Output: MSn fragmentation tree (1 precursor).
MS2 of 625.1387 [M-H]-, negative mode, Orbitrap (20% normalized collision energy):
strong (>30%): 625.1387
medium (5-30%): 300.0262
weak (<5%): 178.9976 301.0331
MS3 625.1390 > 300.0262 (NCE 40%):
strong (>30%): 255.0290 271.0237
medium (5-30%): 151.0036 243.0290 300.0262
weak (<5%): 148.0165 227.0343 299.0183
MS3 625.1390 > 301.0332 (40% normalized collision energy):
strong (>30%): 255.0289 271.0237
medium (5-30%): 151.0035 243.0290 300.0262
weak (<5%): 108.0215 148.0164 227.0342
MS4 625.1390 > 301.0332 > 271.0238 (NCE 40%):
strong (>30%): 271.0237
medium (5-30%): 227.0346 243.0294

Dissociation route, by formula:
C27H29O17- -(C12H21O10)-> C15H8O7-
C27H29O17- -(C12H20O10)-> C15H9O7- -(CH2O)-> C14H7O6-
{"formula": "C27H30O17", "class": "Flavonoids / Flavonoid glycosides", "np_class": "Shikimates and Phenylpropanoids / Flavonoids / Flavonols", "name": "Baimaside", "smiles": "OC1C(O)C(CO)OC(Oc2c(-c3ccc(O)c(O)c3)oc3cc(O)cc(O)c3c2=O)C1OC1OC(CO)C(O)C(O)C1O"}
